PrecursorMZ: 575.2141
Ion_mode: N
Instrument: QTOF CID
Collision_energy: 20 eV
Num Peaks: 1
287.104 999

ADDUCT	[2M-H]-
FORMULA	C15H16N2O4
